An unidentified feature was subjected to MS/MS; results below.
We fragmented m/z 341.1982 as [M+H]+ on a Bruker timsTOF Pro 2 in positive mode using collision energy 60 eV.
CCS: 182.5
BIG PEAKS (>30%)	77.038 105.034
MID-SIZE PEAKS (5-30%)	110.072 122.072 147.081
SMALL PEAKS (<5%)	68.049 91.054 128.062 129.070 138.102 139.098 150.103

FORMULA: C19H24N4O2
SMILES: Cn1c(CNC(=O)C2(c3ccccc3)CCCO2)nnc1C1CCC1
NAME: N-[(5-cyclobutyl-4-methyl-4H-1,2,4-triazol-3-yl)methyl]-2-phenyloxolane-2-carboxamide
